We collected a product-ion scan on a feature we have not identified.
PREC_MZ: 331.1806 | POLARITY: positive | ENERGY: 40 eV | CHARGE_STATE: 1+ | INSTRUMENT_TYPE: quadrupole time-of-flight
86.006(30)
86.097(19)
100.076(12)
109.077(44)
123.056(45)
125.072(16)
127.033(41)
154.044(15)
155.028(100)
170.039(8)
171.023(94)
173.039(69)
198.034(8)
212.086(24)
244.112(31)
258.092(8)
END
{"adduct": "[M+H]+", "formula": "C14H26N4O3S", "groups": "amide; sulfonamide; pyrazole", "smiles": "CCCNC(=O)Cn1nc(C)c(S(=O)(=O)N(CC)CC)c1C", "name": "2-[4-(diethylsulfamoyl)-3,5-dimethyl-1H-pyrazol-1-yl]-N-propylacetamide"}
